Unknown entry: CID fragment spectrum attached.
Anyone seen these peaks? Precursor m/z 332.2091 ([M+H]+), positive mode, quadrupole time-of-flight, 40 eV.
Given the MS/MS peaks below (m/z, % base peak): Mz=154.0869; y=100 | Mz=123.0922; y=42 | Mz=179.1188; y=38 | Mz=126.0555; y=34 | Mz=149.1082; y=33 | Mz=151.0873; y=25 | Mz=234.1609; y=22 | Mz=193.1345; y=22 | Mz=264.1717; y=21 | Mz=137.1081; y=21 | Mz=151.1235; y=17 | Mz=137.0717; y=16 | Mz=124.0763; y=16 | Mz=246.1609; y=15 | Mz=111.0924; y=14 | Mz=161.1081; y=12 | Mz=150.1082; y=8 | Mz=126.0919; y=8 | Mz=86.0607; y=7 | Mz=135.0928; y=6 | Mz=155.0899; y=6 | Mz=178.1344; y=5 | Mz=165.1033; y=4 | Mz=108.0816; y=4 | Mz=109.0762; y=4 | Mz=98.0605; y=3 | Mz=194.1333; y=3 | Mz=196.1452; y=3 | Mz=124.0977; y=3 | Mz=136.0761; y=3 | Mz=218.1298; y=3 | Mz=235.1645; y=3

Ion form [M+H]+; neutral M computed as 332.2091 - 1.0073 = 331.2018.
Formula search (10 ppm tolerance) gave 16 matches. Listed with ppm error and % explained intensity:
C14H26FN5O3 -0.4 ppm, 83%
C15H30N3O3P -2.0 ppm, 81%
C17H25N5O2 +3.0 ppm, 95%
C14H29N5O2S -7.2 ppm, 85%
Top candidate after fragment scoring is C17H25N5O2 at +3.0 ppm with RDBE 8.
Annotated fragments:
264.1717 C14H22N3O2+, loss of C3H4N2
234.1609 C13H20N3O+, loss of C4H6N2O
179.1188 C10H15N2O+, loss of C7H11N3O
154.0869 C8H12NO2+, loss of C9H14N4
151.0873 C8H11N2O+, loss of C9H15N3O
149.1082 C9H13N2+, loss of C8H13N3O2
137.1081 C8H13N2+, loss of C9H13N3O2
126.0555 C6H8NO2+, loss of C11H18N4
123.0922 C7H11N2+, loss of C10H15N3O2
Product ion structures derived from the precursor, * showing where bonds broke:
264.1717 *CCCC(=O)NC1CCOC1c1c(C)nn(C)c1C
179.1188 *C1CCOC1c1c(C)nn(C)c1C
154.0869 *CCCC(=O)NC1CCOC1*
151.0873 *COC(*)c1c(C)nn(C)c1C
Best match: Cc1nn(C)c(C)c1C1OCCC1NC(=O)CCCn1ccnc1 [C17H25N5O2]
